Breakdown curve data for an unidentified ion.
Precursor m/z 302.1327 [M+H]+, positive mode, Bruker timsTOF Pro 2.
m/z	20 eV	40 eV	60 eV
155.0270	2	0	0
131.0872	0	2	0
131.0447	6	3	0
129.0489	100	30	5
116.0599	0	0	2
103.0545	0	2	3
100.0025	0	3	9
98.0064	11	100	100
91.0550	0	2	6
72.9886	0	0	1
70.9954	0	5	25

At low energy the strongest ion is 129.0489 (C5H9N2S+), but at high energy 98.0064 (C4H4NS+) outgrows it.
1. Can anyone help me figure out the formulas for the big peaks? 129.0489 C5H9N2S+; 98.0064 C4H4NS+
2. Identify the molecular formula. C16H19N3OS
3. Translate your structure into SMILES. CN(Cc1cscn1)C(=O)NCC1(c2ccccc2)CC1
